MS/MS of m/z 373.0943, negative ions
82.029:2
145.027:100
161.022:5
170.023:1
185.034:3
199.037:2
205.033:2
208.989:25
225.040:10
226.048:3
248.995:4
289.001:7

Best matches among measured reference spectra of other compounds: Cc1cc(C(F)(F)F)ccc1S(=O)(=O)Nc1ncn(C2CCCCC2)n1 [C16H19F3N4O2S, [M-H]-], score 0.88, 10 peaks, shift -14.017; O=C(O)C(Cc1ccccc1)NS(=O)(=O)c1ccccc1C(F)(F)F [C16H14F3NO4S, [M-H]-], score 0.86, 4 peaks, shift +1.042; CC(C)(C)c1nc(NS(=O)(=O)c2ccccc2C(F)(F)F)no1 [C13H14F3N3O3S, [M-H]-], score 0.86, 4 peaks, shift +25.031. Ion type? [M-H]-. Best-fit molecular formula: C15H17F3N4O2S. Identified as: N-(1-cyclohexyl-1H-1,2,4-triazol-3-yl)-3-(trifluoromethyl)benzene-1-sulfonamide. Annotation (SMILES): O=S(=O)(Nc1ncn(C2CCCCC2)n1)c1cccc(C(F)(F)F)c1. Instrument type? Bruker timsTOF Pro 2. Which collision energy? 60 eV. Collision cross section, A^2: 181.7.
